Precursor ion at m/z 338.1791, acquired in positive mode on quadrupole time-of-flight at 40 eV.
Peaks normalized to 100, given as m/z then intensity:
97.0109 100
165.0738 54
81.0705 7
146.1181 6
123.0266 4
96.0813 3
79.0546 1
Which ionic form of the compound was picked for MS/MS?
[M+H]+
From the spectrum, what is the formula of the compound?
C18H27NO3S
What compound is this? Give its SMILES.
COCC1(CO)CCN(C(=O)C2(c3cccs3)CCCCC2)C1
